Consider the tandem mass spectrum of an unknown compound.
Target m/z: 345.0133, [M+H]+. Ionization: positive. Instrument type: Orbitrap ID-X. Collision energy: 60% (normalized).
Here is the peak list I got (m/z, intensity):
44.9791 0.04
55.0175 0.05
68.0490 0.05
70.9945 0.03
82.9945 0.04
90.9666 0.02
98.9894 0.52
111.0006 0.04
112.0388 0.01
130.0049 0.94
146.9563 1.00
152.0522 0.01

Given [M+H]+, one obtains M = 345.0133 - 1.0073 = 344.0060 Da.
Taking C13H13ClN2O3S2 from the 72 candidates at 5 ppm (+1.2 ppm error, RDBE 8).
Interpreting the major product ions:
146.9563 C4H3O2S2+, loss of C9H11ClN2O
130.0049 C5H5ClNO+, loss of C8H9NO2S2
82.9945 C4H3S+, loss of C9H11ClN2O3S
68.0490 C4H6N+, loss of C9H8ClNO3S2
55.0175 C3H3O+, loss of C10H11ClN2O2S2
Note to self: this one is O=S(=O)(c1cccs1)N1CCC(Oc2ccncc2Cl)C1, C13H13ClN2O3S2.
Spatial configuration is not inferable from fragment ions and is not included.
